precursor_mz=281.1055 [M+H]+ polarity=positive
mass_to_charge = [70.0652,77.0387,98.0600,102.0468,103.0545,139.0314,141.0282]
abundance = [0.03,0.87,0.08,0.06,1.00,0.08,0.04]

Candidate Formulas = C7H17ClN8S (-1.1 ppm), C14H17ClN2O2 (+1.3 ppm), C9H17FN4O3S (-8.3 ppm); 29 CHNOPSFCl formulas within 10 ppm
Formula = C14H17ClN2O2
Diagnostic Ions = 77.0387 = phenyl
Groups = amide; lactam; benzene ring; aryl chloride
Smiles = O=C(NC(C)c1ccccc1Cl)C1CCCC(=O)N1
Instrument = Bruker timsTOF Pro 2
Collision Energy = 60 eV
Ccs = 169.9
